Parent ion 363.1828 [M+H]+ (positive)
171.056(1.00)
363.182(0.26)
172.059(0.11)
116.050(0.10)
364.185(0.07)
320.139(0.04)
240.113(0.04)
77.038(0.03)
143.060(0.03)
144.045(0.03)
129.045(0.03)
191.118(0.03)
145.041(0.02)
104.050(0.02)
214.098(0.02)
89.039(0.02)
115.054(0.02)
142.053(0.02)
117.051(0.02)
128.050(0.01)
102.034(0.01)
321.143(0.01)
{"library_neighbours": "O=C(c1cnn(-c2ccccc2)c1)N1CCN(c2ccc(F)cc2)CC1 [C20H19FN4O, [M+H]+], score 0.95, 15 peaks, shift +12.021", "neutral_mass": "362.1743", "formula": "C21H22N4O2", "fragments": "320.139 C19H18N3O2+, 240.113 C14H14N3O+, 171.056 C10H7N2O+, 116.050 C8H6N+, 77.038 C6H5+", "diagnostic_ions": "77.038 = phenyl", "groups": "amide, methoxy, aniline nitrogen, benzene ring, piperazine, pyrazole", "smiles": "N1(c2ccccc2OC)CCN(C(=O)c2cnn(-c3ccccc3)c2)CC1", "instrument": "Bruker timsTOF Pro 2", "collision_energy": "20/40/60 eV combined", "ccs": "197.1"}
